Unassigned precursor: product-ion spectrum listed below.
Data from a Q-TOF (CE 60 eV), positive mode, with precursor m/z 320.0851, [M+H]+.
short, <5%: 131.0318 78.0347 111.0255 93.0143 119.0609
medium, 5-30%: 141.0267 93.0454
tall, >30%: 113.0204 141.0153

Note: [M+H]+ assumed; M = 320.0851 - 1.0073 = 319.0778 Da.
Note: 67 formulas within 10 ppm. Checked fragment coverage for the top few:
C12H12F3N3O4 -0.5 ppm, 100%
C8H11F2N9OS +0.9 ppm, 100%
C10H15ClFN7S -1.2 ppm, 100%
C15H11F2N3O3 +3.1 ppm, 100%
C13H13F4N3S +3.7 ppm, 100%
On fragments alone C15H11F2N3O3 and C12H12F3N3O4 are a draw. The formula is C15H11F2N3O3 (+3.1 ppm, RDBE 11).
Main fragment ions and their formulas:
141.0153 C7H3F2O+, loss of C8H9N3O2
131.0318 C6H5F2O+, loss of C9H7N3O2
113.0204 C6H3F2+, loss of C9H9N3O3
The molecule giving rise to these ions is c1cccc2nn(CCOC(=O)c3ccc(F)c(F)c3)c(=O)n12 (C15H11F2N3O3).
